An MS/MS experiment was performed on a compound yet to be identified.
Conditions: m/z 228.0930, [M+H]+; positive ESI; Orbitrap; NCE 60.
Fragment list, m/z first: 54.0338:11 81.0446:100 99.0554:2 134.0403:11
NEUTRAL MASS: 227.0859
PRECURSOR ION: C13H11FN3+
FRAGMENTS: 134.0403 C8H5FN+; 81.0446 C4H5N2+
FORMULA: C13H10FN3
RDBE: 10
CLASS: Benzonitriles
GROUPS: nitrile; benzene ring; imidazole; aryl fluoride
SMILES: N#Cc1ccc(C2CCc3cncn32)c(F)c1
NAME: osilodrostat
